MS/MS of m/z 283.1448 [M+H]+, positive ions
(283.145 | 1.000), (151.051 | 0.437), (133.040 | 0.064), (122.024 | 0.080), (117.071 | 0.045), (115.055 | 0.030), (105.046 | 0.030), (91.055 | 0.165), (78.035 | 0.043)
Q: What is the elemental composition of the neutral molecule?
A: C17H18N2O2
Q: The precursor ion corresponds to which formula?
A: C17H19N2O2+
Q: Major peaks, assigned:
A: 151.051 C7H7N2O2+, 133.040 C7H5N2O+, 122.024 C6H4NO2+, 117.071 C9H9+, 105.046 C6H5N2+, 91.055 C7H7+, 78.035 C5H4N+
Q: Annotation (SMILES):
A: O=C(O)c1ccc(N2CCC(Cc3ccccc3)C2)nc1
Q: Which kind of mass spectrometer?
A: Bruker timsTOF Pro 2
Q: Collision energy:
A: stepped 20/40/60 eV
Q: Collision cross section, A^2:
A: 168.1
